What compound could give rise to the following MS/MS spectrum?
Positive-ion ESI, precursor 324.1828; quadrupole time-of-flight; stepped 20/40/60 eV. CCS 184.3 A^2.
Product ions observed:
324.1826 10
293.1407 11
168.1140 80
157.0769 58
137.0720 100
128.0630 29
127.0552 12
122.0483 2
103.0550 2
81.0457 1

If [M+H]+ is correct, the neutral compound is 324.1828 - 1.0073 = 323.1755 Da.
21 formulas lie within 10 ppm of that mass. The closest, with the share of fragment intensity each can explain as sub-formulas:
C15H22FN5O2 -0.7 ppm, 100%
C16H26N3O2P -2.3 ppm, 96%
C18H21N5O +2.8 ppm, 100%
C17H26ClN3O -2.8 ppm, 73%
C15H25N5OS -7.6 ppm, 96%
Tied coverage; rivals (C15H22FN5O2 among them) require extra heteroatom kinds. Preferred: C18H21N5O, +2.8 ppm, RDBE 11.
Reading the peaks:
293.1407 C17H17N4O+, loss of methylamine (CH5N)
168.1140 C8H14N3O+, loss of C10H8N2
157.0769 C10H9N2+, loss of C8H13N3O
137.0720 C7H9N2O+, loss of C11H13N3
Which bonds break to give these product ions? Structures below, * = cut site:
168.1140 *N(C)C(=O)c1cc(CC)n(C)n1
157.0769 *Cc1cc(-c2ccccc2)[nH]n1
137.0720 *C(=O)c1cc(CC)n(C)n1
Our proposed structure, CCc1cc(C(=O)N(C)Cc2cc(-c3ccccc3)[nH]n2)nn1C, matches the formula C18H21N5O.
